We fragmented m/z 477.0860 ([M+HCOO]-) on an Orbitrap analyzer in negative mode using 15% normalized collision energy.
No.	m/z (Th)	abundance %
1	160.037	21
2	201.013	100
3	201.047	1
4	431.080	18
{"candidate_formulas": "C17H16F4N4O3S (-0.3 ppm), C23H17N2O5P (+0.7 ppm), C22H21FO4S2 (+2.9 ppm), C10H23ClF2N4O8S (-3.5 ppm); 152 CHNOPSFCl formulas within 5 ppm", "formula": "C17H16F4N4O3S", "smiles": "CN1c2ccc(F)cc2N(CCNC(=O)Nc2ccccc2C(F)(F)F)S1(=O)=O"}
